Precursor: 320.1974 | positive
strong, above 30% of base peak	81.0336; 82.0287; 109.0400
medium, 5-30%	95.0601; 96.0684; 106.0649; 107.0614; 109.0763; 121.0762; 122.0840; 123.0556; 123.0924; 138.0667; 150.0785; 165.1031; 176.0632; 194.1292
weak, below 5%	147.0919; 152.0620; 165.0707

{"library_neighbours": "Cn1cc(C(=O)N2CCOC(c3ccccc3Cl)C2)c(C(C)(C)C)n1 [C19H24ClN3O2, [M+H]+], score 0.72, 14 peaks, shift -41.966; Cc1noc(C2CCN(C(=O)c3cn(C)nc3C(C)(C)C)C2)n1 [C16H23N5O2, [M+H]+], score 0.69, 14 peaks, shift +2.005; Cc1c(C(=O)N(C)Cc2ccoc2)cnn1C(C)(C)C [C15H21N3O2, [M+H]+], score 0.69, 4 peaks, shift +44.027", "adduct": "[M+H]+", "formula": "C17H25N3O3", "smiles": "COCCN(Cc1ccco1)C(=O)c1cn(C)nc1C(C)(C)C", "instrument": "Bruker timsTOF Pro 2", "collision_energy": "60 eV", "ccs": "177.4"}
